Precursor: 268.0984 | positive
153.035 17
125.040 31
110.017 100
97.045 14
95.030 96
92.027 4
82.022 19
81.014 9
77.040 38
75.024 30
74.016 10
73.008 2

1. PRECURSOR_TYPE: [M+H]+
2. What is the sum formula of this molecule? C13H14FNO4
3. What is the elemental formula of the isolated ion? C13H15FNO4+
4. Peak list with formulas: 153.035 C8H6FO2+, 125.040 C7H6FO+, 110.017 C6H3FO+, 95.030 C6H4F+, 82.022 C5H3F+
5. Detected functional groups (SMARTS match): carboxylic acid, amide, methoxy, benzene ring, aryl fluoride
6. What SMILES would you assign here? COc1cccc(C(=O)NC2(C(=O)O)CCC2)c1F
7. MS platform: Bruker timsTOF Pro 2
8. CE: 60 eV
9. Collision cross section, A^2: 154.1
